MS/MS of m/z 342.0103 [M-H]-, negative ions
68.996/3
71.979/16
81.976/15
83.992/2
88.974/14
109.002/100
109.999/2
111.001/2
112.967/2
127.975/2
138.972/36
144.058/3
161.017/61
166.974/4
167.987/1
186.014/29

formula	C12H8F3N5S2
fragments	161.017 C8H5N2S-; 81.976 C3NS-
smiles	FC(F)(F)c1nnc(NCc2csc(-c3ccccn3)n2)s1
instrument	Bruker timsTOF Pro 2
collision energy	60 eV
ccs	176.1
